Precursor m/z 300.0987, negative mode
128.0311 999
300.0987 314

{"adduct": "[M-H]-", "neutral_mass": "301.1060", "formula": "C13H17F2N3OS", "fragments": "128.0311 C6H4F2N-", "groups": "tertiary amine; aniline nitrogen; benzene ring; morpholine; aryl fluoride", "smiles": "Fc1cc(F)cc(NC(=S)NCCN2CCOCC2)c1", "name": "1-(3,5-difluorophenyl)-3-[2-(morpholin-4-yl)ethyl]thiourea", "instrument": "Orbitrap ID-X", "collision_energy": "20% (normalized)"}
